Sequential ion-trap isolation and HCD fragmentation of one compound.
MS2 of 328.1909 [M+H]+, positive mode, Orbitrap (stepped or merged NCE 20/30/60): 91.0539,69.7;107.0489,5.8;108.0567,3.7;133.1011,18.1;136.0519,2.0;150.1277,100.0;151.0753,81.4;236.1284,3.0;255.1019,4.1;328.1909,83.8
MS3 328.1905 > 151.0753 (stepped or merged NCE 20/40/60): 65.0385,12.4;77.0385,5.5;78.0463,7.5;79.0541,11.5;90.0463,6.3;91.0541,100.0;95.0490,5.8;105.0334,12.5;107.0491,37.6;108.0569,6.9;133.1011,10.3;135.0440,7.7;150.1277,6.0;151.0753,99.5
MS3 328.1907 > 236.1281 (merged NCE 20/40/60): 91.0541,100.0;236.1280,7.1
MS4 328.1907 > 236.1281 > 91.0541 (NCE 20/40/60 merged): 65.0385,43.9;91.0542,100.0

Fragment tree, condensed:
C20H26NO3+ -(C11H15NO)-> C9H11O2+
C20H26NO3+ -(C7H8)-> C13H18NO3+ -(C6H11NO3)-> C7H7+
Formula: C20H25NO3
Smiles: c1cccc(CCCCNC(=O)Cc2ccc(OC)c(OC)c2)c1
